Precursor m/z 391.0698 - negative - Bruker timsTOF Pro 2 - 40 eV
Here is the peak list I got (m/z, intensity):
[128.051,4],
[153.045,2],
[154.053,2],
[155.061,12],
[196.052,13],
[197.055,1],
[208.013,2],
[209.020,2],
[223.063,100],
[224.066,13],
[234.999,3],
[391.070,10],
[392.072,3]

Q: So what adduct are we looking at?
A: [M-H]-
Q: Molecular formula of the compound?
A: C20H16N4OS2
Q: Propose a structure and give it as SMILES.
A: c1ncc(-c2ccccc2C(=O)Nc2nc(-c3ccc(C)s3)c(C)s2)cn1
